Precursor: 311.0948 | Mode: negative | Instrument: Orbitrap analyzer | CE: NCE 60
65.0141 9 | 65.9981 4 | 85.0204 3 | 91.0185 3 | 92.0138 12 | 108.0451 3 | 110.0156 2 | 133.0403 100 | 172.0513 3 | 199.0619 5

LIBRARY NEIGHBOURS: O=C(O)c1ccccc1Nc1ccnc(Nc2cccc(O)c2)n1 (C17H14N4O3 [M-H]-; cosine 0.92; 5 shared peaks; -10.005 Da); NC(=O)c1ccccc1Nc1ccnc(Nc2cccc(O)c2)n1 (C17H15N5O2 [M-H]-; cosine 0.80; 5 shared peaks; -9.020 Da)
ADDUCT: [M-H]-
FORMULA: C16H13FN4O2
SMILES: Oc1cccc(Nc2ncc(F)c(Nc3cccc(O)c3)n2)c1
